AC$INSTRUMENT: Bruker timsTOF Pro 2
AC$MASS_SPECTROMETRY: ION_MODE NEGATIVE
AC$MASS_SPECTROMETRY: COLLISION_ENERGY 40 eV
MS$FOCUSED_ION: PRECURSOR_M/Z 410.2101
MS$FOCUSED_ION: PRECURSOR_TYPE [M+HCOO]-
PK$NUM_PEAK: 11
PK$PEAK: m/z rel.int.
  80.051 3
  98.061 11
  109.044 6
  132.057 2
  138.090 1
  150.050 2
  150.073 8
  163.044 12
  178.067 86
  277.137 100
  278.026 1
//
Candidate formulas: C19H28FN3O3 (+1.2 ppm), C19H31N3O2S (-4.9 ppm), C14H26F3N7O (-8.8 ppm); 35 CHNOPSFCl formulas within 10 ppm
Suggest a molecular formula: C19H28FN3O3
Fragmentation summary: 277.137 C15H18FN2O2-, 178.067 C10H9FNO-, 163.044 C9H6FNO-, 150.073 C9H9FN-, 98.061 C5H8NO-
If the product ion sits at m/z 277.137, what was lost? C5H11NO3
Identify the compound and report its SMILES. Cc1ccc(C(C)NC(=O)N2CCCC(O)(CC(=O)N(C)C)C2)cc1F
